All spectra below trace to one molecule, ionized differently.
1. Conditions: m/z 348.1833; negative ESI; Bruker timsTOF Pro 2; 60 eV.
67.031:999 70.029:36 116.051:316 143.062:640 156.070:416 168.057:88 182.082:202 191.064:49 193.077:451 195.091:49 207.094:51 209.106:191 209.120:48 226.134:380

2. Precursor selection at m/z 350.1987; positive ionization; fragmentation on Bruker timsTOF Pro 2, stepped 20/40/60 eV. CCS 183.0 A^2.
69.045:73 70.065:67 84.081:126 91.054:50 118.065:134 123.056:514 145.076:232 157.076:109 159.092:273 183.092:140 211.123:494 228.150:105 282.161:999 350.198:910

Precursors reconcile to 349.1906 from 348.1833 as [M-H]-; 349.1914 from 350.1987 as [M+H]+.
What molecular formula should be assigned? C20H23N5O
Which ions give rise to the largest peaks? from the [M-H]- precursor, 226.134 C14H16N3-, 193.077 C13H9N2-, 156.070 C10H8N2-, 143.062 C9H7N2-, 67.031 C3H3N2-
Top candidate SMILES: O=C(CCn1cccn1)N1CCCCC1c1nc(-c2ccccc2)c[nH]1
